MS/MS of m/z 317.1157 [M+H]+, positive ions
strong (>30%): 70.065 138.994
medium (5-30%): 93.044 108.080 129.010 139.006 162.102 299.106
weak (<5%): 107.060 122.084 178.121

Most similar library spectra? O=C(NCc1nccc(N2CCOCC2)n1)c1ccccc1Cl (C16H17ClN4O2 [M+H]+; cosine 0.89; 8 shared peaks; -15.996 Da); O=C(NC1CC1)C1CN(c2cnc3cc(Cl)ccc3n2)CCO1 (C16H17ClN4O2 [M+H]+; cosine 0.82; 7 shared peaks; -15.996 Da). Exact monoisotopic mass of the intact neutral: 316.1091. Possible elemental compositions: C10H18F2N2O7 (+0.7 ppm), C15H17N4O2P (-1.5 ppm), C16H17ClN4O (-2.1 ppm), C17H12N6O (+3.7 ppm); 32 CHNOPSFCl formulas within 5 ppm. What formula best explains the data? C16H17ClN4O. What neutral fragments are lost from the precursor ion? H2O (water) to 299.106. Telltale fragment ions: 70.065 = pyrrolinium (proline/pyrrolidine immonium). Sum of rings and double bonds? 10. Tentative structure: O=C(NCc1nccc(N2CCCC2)n1)c1cccc(Cl)c1. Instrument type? Orbitrap ID-X. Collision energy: NCE 60%.
